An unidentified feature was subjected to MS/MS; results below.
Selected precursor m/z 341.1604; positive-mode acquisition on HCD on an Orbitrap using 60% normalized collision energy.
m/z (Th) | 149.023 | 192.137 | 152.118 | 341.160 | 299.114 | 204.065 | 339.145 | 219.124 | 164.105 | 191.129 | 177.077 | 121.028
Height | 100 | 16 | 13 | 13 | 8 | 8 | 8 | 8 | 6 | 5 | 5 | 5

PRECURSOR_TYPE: [M+H]+
So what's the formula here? C18H20N4O3
Structure, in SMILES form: Cc1nc(N2CCCC2)nc(C)c1NC(=O)c1ccc2c(c1)OCO2
